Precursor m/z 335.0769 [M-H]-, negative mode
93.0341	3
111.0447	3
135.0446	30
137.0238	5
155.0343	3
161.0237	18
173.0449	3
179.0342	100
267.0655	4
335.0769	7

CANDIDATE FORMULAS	C16H16O8 (-1.0 ppm), C13H8N10O2 (+3.0 ppm), C14H16ClF3N2O2 (-3.2 ppm), C13H16N6OS2 (+4.4 ppm); 50 CHNOPSFCl formulas within 5 ppm
FORMULA	C16H16O8
CLASS	Phenylpropanoids and polyketides / Cinnamic acids and derivatives
NP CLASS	Shikimates and Phenylpropanoids; Phenylpropanoids (C6-C3)
GROUPS	carboxylic acid; ester; phenol; alcohol; benzene ring
SMILES	OC1C(O)C=C(C(=O)O)CC1OC(=O)C=Cc1ccc(O)c(O)c1
NAME	5-O-Caffeoylshikimic acid
REPORTED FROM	Sarcandra glabra, Pteridium aquilinum, Equisetum bogotense, Equisetum arvense and 13 more
INSTRUMENT	Orbitrap ID-X
COLLISION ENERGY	NCE 30
